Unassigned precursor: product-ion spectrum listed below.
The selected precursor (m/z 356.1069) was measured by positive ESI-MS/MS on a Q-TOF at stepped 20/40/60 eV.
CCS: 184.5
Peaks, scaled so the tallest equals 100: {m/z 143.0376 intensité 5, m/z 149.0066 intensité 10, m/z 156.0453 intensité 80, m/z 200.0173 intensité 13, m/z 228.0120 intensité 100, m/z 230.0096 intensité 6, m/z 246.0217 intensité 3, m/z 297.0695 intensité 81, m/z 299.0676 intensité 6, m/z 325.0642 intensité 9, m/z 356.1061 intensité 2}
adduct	[M+H]+
neutral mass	355.0991
precursor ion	C18H18N3O3S+
fragments	325.0642 C17H13N2O3S+; 297.0695 C16H13N2O2S+; 228.0120 C12H6NO2S+; 200.0173 C11H6NOS+
neutral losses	CH5N (methylamine) to 325.0642
formula	C18H17N3O3S
rdbe	12
groups	amide, benzene ring, pyrrolidine, furan, thiazole
smiles	CNC(=O)C1CCCN1C(=O)c1csc(-c2cc3ccccc3o2)n1
